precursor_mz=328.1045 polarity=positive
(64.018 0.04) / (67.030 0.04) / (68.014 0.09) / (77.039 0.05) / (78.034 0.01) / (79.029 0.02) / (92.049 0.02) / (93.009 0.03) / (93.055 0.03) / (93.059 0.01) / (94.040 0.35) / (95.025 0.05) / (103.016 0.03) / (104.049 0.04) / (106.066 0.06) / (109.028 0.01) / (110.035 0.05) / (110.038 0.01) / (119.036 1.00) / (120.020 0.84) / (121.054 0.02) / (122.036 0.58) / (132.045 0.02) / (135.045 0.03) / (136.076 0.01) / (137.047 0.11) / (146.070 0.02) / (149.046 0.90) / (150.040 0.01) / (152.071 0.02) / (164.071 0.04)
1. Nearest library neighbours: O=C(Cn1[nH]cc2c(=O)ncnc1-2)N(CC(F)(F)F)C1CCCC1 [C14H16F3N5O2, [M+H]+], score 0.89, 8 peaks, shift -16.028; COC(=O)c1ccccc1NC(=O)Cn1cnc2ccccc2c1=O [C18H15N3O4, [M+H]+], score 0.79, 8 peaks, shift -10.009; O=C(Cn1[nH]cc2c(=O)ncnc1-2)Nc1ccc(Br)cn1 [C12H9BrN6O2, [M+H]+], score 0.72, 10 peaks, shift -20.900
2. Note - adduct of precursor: [M+H]+
3. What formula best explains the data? C15H13N5O4
4. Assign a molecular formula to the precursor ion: C15H14N5O4+
5. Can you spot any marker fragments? 77.039 = phenyl
6. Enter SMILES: c1[nH]n(CC(=O)Nc2cccc(C(=O)OC)c2)c2ncnc(=O)c1-2
7. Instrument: Bruker timsTOF Pro 2
8. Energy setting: 60 eV
9. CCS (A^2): 179.0
